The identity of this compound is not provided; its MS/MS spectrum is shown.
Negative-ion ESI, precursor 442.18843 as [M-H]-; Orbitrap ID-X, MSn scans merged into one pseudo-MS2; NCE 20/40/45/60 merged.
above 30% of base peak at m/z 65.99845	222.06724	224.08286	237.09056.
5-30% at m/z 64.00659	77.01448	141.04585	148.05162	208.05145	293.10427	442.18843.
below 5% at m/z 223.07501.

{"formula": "C25H25N5O3", "groups": "amide, methoxy, aniline nitrogen, benzene ring, pyridine, piperazine, pyrazole", "smiles": "c1(-n2nc(C)c3c(=O)c(C(=O)N4CCN(c5ccccc5OC)CC4)c[nH]c32)ccccc1"}
